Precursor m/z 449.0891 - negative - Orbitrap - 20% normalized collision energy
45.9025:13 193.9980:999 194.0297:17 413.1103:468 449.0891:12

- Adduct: [M+Cl]-
- Neutral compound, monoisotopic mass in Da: 414.1183
- Candidate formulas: C10H25Cl2FN6O6 (+0.1 ppm), C20H14N8O3 (+2.0 ppm), C18H19N6O4P (-2.0 ppm), C17H18ClF3N6O (+3.4 ppm), C18H24FN2O4PS (+4.5 ppm); 109 CHNOPSFCl formulas within 5 ppm
- Best-fit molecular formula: C17H18ClF3N6O
- Degree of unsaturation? 10
- What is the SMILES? CN1CCN(c2ncc(NC(=O)Nc3ccc(Cl)c(C(F)(F)F)c3)cn2)CC1
